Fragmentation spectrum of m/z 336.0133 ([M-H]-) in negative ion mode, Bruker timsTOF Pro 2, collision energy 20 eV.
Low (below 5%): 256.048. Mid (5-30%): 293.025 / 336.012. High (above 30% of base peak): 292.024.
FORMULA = C12H16ClNO4S2
FRAGMENTS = 292.024 C11H15ClNO2S2-
NAME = rac-(3R,6S)-1-[(5-chloro-4-methylthiophen-2-yl)sulfonyl]-6-methylpiperidine-3-carboxylic acid
SMILES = Cc1cc(S(=O)(=O)N2CC(C(=O)O)CCC2C)sc1Cl
